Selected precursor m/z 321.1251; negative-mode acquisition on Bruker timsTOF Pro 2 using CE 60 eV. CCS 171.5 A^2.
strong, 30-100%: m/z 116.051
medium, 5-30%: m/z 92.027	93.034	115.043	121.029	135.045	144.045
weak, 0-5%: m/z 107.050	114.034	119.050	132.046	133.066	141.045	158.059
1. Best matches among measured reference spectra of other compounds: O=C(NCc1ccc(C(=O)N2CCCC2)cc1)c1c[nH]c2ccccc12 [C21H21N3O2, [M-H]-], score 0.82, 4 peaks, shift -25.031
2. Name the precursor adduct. [M-H]-
3. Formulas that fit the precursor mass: C12H23F4O3P (+0.9 ppm), C19H18N2O3 (+2.0 ppm), C14H24F2N2S2 (-7.8 ppm); 47 CHNOPSFCl formulas within 10 ppm
4. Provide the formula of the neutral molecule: C19H18N2O3
5. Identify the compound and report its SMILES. O=C(c1cccc2cc[nH]c12)N1CCOC(c2cccc(O)c2)C1
6. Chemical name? 3-[4-(1H-indole-7-carbonyl)morpholin-2-yl]phenol
